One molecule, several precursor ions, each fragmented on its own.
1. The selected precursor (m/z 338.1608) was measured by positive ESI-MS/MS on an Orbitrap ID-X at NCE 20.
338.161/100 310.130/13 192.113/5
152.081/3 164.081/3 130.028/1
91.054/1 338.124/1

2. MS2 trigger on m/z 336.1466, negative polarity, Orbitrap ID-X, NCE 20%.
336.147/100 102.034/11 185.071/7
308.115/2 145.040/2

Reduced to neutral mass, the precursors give 337.1535 from 338.1608 as [M+H]+, 337.1539 from 336.1466 as [M-H]-.
{"formula": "C18H19N5O2", "fragments": "from the [M+H]+ precursor, 310.130 C16H16N5O2+, 192.113 C10H14N3O+, 164.081 C8H10N3O+, 152.081 C7H10N3O+", "smiles": "CCOc1nccnc1N1CCC(NC(=O)c2ccc(C#N)cc2)C1", "name": "4-CYANO-N-[1-(3-ETHOXYPYRAZIN-2-YL)PYRROLIDIN-3-YL]BENZAMIDE"}
